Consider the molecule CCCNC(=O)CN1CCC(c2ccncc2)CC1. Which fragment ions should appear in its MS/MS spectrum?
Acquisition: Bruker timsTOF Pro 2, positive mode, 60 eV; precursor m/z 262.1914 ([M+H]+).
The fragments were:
mz,intensity
70.066,57
77.039,78
80.050,77
89.039,60
90.047,108
103.055,96
104.050,94
117.058,999
120.081,51
130.066,978
132.081,291
Collision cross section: 172.2
